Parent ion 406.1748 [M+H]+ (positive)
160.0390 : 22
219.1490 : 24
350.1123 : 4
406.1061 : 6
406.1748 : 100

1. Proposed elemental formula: C23H23N3O4
2. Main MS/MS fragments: 350.1123 C19H16N3O4+; 219.1490 C13H19N2O+; 160.0390 C9H6NO2+
3. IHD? 14
4. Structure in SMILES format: CC(C)CN1C(=O)CCc2cc(NC(=O)CN3C(=O)c4ccccc4C3=O)ccc21
5. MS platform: Orbitrap ID-X
6. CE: NCE 20
